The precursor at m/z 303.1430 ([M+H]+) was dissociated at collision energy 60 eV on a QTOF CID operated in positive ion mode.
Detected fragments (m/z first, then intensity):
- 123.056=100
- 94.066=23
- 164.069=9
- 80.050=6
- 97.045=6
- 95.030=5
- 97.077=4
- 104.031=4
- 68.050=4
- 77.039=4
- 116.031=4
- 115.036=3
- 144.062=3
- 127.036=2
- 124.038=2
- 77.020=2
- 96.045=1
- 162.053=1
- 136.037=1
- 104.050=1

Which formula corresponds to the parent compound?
C13H17F3N4O
Structure, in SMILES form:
O=C(NCC12CNCC1(C(F)(F)F)C2)c1c(C)cnn1C
